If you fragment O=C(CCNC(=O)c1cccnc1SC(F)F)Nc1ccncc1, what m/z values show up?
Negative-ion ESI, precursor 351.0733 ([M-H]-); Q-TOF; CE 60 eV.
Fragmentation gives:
93.0457 (100%) | 110.0065 (83%) | 135.0022 (54%) | 147.0559 (24%) | 153.0144 (22%)
